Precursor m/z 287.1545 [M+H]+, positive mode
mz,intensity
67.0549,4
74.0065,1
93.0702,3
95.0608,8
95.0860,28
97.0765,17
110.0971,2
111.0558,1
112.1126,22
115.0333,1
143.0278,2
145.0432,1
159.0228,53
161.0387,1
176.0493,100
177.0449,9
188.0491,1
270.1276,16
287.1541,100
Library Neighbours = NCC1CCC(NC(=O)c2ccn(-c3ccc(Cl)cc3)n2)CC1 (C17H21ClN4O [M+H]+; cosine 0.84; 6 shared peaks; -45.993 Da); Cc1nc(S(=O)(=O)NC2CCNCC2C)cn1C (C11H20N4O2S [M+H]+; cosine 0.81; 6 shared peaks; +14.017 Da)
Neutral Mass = 286.1463
Candidate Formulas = C7H17F3N8O (-1.8 ppm), C12H22N4O2S (+3.1 ppm), C8H22N4O7 (-5.7 ppm), C14H23ClN2O2 (+8.4 ppm); 20 CHNOPSFCl formulas within 10 ppm
Formula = C12H22N4O2S
Fragments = 176.0493 C5H10N3O2S+; 159.0228 C5H7N2O2S+; 112.1126 C7H14N+; 97.0765 C5H9N2+; 95.0860 C7H11+
Smiles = Cc1nc(S(=O)(=O)NC2CCCCC2CN)cn1C
Instrument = Bruker timsTOF Pro 2
Collision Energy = stepped 20/40/60 eV
Ccs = 167.1
